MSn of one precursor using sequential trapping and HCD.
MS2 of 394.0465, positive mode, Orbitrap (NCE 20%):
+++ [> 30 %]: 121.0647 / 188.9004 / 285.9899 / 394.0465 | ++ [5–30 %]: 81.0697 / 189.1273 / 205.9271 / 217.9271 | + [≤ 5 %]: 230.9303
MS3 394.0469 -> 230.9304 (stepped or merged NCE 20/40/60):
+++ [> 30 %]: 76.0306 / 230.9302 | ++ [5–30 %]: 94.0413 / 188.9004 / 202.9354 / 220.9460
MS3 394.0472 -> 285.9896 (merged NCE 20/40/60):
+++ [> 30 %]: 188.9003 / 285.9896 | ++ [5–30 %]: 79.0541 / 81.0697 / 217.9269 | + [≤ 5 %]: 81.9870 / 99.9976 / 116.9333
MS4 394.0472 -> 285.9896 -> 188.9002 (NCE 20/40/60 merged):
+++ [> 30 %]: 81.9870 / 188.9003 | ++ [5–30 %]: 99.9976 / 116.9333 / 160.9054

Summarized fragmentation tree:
C18H21BrNO2S+ -(C7H8O)-> C11H13BrNOS+ -(C6H11N)-> C5H2BrOS+
Adduct: [M+H]+
Formula: C18H20BrNO2S
Smiles: COc1ccc(C2CCCCN(C(=O)c3cc(Br)cs3)C2)cc1
